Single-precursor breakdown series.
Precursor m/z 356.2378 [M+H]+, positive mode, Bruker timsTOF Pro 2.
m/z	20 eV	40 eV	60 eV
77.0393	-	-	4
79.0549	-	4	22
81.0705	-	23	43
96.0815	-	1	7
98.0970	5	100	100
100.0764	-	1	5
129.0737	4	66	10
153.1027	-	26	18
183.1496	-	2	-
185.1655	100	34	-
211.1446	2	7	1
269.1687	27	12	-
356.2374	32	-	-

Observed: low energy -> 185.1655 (C10H21N2O+) base peak; high energy -> 98.0970 (C6H12N+) base peak.
1. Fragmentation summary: 269.1687 C14H25N2OS+; 185.1655 C10H21N2O+; 153.1027 C8H13N2O+; 129.0737 C7H13S+; 98.0970 C6H12N+; 81.0705 C6H9+; 79.0549 C6H7+
2. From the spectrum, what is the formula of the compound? C18H33N3O2S
3. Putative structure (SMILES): CSCC1(CCNC(=O)N2CCCCC2CN2CCOCC2)CC1
